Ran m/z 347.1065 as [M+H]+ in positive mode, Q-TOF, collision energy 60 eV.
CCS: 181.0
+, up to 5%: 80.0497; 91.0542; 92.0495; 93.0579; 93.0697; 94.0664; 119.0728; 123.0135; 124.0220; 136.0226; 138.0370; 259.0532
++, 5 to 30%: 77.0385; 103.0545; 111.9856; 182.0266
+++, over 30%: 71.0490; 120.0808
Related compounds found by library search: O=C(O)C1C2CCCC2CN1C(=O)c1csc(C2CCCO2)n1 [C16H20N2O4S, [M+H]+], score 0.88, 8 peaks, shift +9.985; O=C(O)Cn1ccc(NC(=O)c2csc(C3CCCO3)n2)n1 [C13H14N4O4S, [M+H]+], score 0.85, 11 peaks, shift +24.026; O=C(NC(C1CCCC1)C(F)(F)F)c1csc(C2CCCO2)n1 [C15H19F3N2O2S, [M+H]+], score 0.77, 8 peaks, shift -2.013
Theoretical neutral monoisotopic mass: 346.0987
Formula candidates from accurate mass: C12H21F3N2O2S2 (-1.2 ppm), C17H16ClFN4O (-1.3 ppm), C17H18N2O4S (+1.4 ppm), C15H17F3N2O2S (+8.5 ppm), C12H22ClF2N2O3P (-9.4 ppm); 94 CHNOPSFCl formulas within 10 ppm
Chemical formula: C17H18N2O4S
Which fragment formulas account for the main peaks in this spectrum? 182.0266 C8H8NO2S+, 136.0226 C7H6NS+, 120.0808 C8H10N+, 111.9856 C4H2NOS+, 103.0545 C8H7+, 91.0542 C7H7+, 77.0385 C6H5+, 71.0490 C4H7O+
Structurally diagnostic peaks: 91.0542 = benzyl/tropylium; 77.0385 = phenyl
Suggested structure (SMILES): CC(C(=O)O)c1ccc(NC(=O)c2csc(C3CCCO3)n2)cc1
Substance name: 2-{4-[2-(oxolan-2-yl)-1,3-thiazole-4-amido]phenyl}propanoic acid
